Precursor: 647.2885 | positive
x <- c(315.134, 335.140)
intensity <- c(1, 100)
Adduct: [2M+Na]+
Formula: C16H17FN6
Instrument: Bruker timsTOF Pro 2
Collision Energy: stepped 20/40/60 eV
Ccs: 250.0
